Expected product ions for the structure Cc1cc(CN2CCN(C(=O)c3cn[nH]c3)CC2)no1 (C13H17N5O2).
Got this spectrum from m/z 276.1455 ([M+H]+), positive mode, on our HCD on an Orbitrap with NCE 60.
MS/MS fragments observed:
  [44.0494, 4]
  [56.0493, 12]
  [70.0649, 15]
  [84.0679, 3]
  [95.0237, 100]
  [99.0914, 74]
